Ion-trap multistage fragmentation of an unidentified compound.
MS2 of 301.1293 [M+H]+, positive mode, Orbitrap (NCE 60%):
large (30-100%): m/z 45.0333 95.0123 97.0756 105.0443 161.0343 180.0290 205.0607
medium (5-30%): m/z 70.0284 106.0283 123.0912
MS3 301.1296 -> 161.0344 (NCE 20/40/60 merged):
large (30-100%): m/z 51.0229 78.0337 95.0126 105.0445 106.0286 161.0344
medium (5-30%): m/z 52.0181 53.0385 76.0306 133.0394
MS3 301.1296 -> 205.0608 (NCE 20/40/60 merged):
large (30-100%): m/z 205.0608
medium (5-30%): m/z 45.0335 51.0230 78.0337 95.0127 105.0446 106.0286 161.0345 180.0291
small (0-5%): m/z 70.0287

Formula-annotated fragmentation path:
C15H17N4O3+ -(C7H12N2O)-> C8H5N2O2+
C15H17N4O3+ -(C5H8N2)-> C10H9N2O3+
{"formula": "C15H16N4O3", "smiles": "Cc1cc(C)n(CCNC(=O)c2cc(-c3ccco3)on2)n1"}
